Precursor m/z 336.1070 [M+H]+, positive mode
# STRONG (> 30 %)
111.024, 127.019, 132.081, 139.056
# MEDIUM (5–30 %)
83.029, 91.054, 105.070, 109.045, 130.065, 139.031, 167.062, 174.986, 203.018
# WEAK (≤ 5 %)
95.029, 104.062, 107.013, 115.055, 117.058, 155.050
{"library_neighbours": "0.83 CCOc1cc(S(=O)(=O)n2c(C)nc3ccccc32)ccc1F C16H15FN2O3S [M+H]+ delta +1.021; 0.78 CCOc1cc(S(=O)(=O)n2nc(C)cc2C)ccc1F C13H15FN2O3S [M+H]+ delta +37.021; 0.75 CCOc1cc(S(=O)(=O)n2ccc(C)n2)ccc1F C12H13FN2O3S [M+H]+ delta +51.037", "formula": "C17H18FNO3S", "diagnostic_ions": "109.045 = fluorobenzyl, 91.054 = benzyl/tropylium", "smiles": "CCOc1cc(S(=O)(=O)N2CCc3ccccc3C2)ccc1F", "name": "2-(3-ethoxy-4-fluorobenzenesulfonyl)-1,2,3,4-tetrahydroisoquinoline", "instrument": "Bruker timsTOF Pro 2", "collision_energy": "40 eV", "ccs": "175.5"}
